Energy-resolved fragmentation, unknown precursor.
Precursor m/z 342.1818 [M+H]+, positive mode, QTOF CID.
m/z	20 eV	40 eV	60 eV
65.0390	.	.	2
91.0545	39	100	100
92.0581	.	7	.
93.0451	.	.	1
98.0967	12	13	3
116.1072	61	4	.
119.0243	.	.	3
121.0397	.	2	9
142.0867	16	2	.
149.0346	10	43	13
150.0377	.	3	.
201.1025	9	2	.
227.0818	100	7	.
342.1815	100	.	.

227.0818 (C13H11N2O2+) is most intense at low collision energy but is overtaken by 91.0545 (C7H7+) at high collision energy.
Q: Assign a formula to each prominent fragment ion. 227.0818 C13H11N2O2+, 149.0346 C7H5N2O2+, 142.0867 C7H12NO2+, 116.1072 C6H14NO+, 98.0967 C6H12N+, 91.0545 C7H7+
Formula: C19H23N3O3
Molecular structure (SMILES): CC(O)C1CCN(C(=O)Nc2ccnc(OCc3ccccc3)c2)C1
Which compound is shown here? N-[2-(benzyloxy)pyridin-4-yl]-3-(1-hydroxyethyl)pyrrolidine-1-carboxamide
